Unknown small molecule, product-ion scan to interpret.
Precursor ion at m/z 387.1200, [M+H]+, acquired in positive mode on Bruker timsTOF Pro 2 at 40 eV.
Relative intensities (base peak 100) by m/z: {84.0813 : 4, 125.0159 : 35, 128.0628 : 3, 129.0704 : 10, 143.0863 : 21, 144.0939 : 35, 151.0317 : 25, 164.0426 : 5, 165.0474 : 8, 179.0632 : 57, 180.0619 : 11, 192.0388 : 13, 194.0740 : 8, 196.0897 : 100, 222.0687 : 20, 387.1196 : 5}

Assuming [M+H]+, what neutral mass results? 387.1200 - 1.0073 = 386.1127 Da.
Formula: C17H18ClF3N4O, +1.6 ppm, RDBE 9 (one of 159 candidates at 10 ppm).
How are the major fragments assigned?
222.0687 C12H13ClNO+, loss of C5H6F3N3
164.0426 C5H5F3N3+, loss of C12H14ClNO
129.0704 C10H9+, loss of C7H10ClF3N4O
84.0813 C5H10N+, loss of C12H9ClF3N3O; tetrahydropyridinium (piperidine type)
Substructure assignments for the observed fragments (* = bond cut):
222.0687 *C(=O)N1CCC(c2cccc(Cl)c2)CC1
164.0426 *Nc1cnn(CC(F)(F)F)c1
84.0813 *C1CCN(*)CC1
Spectrum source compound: O=C(Nc1cnn(CC(F)(F)F)c1)N1CCC(c2cccc(Cl)c2)CC1, C17H18ClF3N4O.
